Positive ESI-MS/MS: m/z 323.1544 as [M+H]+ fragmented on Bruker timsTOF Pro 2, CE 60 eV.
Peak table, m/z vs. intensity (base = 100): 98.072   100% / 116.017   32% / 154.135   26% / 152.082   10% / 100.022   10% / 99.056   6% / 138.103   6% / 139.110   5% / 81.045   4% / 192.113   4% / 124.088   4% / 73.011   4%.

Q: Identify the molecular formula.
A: C15H22N4O2S
Q: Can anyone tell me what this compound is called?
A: N-(3-tert-butyl-1-methyl-1H-pyrazol-5-yl)-3-(4-methyl-2-oxo-2,3-dihydro-1,3-thiazol-3-yl)propanamide
Q: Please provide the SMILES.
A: C(Cn1c(C)csc1=O)C(=O)Nc1cc(C(C)(C)C)nn1C
